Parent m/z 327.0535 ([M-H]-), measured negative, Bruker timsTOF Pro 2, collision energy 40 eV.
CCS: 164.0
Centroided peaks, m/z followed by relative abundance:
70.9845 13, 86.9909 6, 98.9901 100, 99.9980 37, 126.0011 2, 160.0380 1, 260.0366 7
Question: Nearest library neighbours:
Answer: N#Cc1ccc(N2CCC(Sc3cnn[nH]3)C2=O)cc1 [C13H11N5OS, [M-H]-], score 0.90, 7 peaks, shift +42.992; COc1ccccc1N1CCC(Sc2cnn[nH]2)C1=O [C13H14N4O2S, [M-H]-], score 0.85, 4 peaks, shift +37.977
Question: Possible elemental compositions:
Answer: C13H11F3N4OS (+0.6 ppm), C13H14FN2O5P (-5.1 ppm), C10H18ClN2O6P (+5.1 ppm), C9H13F5O7 (+8.0 ppm); 91 CHNOPSFCl formulas within 10 ppm
Question: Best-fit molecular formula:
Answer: C13H11F3N4OS
Question: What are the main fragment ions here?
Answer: 260.0366 C11H9F3NOS-; 99.9980 C2H2N3S-; 98.9901 C4H3OS-; 86.9909 C3H3OS-
Question: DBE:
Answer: 9
Question: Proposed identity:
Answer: 3-(1H-1,2,3-triazol-5-ylsulfanyl)-1-[2-(trifluoromethyl)phenyl]pyrrolidin-2-one
Question: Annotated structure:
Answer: O=C1C(Sc2cnn[nH]2)CCN1c1ccccc1C(F)(F)F
